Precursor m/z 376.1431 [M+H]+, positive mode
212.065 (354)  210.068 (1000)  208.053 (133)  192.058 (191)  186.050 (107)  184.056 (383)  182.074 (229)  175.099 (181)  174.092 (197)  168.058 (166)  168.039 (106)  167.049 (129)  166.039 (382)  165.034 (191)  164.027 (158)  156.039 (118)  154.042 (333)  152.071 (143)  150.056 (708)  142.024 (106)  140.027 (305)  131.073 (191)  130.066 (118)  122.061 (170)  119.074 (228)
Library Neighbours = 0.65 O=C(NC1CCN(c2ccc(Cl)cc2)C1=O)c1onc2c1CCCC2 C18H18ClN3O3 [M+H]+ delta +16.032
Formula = C19H22ClN3O3
Fragments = 210.068 C11H13ClNO+, 182.074 C10H13ClN+, 174.092 C11H12NO+, 154.042 C8H9ClN+, 150.056 C8H8NO2+, 140.027 C7H7ClN+, 131.073 C9H9N+, 119.074 C8H9N+
Smiles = O=C(NCC1CN(c2ccc(Cl)cc2)CCO1)c1onc2c1CCCC2
Instrument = Bruker timsTOF Pro 2
Collision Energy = 40 eV
Ccs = 197.3
